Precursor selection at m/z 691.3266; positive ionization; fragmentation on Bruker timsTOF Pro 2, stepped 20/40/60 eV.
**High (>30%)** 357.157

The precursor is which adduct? [2M+Na]+. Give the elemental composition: C21H22N2O2.
